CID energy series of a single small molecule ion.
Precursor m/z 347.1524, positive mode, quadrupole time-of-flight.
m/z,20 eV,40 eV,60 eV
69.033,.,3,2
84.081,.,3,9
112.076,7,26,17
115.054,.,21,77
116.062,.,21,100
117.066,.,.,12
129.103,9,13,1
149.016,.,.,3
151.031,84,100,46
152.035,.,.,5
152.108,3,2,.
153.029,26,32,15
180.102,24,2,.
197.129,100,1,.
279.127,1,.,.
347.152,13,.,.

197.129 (C10H17N2O2+) dominates at low energy and 116.062 (C9H8+) at high energy.
- How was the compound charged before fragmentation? [M+H]+
- Peak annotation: 197.129 C10H17N2O2+; 180.102 C10H14NO2+; 151.031 C9H8Cl+; 129.103 C6H13N2O+; 116.062 C9H8+; 115.054 C9H7+; 112.076 C6H10NO+
- Proposed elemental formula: C19H23ClN2O2
- Annotated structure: O=C(NC1CCc2cc(Cl)ccc21)C1CCN(C(=O)C2CC2)CC1
- Name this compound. N-(5-chloro-2,3-dihydro-1H-inden-1-yl)-1-cyclopropanecarbonylpiperidine-4-carboxamide
